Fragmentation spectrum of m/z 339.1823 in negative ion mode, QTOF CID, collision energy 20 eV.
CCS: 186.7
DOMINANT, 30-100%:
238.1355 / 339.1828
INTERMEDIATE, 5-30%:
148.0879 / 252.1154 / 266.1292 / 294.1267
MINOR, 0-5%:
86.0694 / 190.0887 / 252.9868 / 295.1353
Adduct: [M-H]-
Candidate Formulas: C19H24N4O2 (-1.0 ppm), C13H29ClN4O4 (+5.4 ppm), C17H23F3N4 (+6.2 ppm), C14H30ClFN4S (+9.4 ppm); 35 CHNOPSFCl formulas within 10 ppm
Formula: C19H24N4O2
Fragments: 294.1267 C17H16N3O2-, 266.1292 C16H16N3O-, 238.1355 C15H16N3-
Groups: amide, benzene ring, pyrimidine
Smiles: CN(C)C(=O)COc1ccccc1CNc1ccnc(C2(C)CC2)n1
Name: N,N-dimethyl-2-[2-({[2-(1-methylcyclopropyl)pyrimidin-4-yl]amino}methyl)phenoxy]acetamide
